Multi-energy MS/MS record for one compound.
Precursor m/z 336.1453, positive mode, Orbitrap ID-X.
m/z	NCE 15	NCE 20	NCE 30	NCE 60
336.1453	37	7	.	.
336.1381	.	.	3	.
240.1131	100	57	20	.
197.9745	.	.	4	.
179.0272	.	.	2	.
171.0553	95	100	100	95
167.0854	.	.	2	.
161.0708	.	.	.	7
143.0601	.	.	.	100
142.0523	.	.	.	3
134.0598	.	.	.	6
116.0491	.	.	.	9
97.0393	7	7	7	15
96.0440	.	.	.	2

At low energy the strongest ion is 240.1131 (C14H14N3O+), but at high energy 143.0601 (C9H7N2+) outgrows it.
{"adduct": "[M+H]+", "formula": "C18H17N5O2", "smiles": "O=C(c1cccc(-n2cccn2)c1)N1CCC(Oc2ncccn2)C1"}
